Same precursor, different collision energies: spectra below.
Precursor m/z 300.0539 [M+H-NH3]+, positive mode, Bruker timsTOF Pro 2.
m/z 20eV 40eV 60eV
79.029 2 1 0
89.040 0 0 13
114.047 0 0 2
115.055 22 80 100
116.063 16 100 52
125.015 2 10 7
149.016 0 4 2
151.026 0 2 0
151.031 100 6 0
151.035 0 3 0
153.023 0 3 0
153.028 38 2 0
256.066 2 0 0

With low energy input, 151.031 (C9H8Cl+) is the prominent product ion; with high energy input, 115.055 (C9H7+) is.
Fragments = 151.031 C9H8Cl+, 116.063 C9H8+, 115.055 C9H7+, 89.040 C7H5+
Formula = C15H13ClN4O2
Smiles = NC(=O)c1nccnc1C(=O)NC1CC1c1cccc(Cl)c1
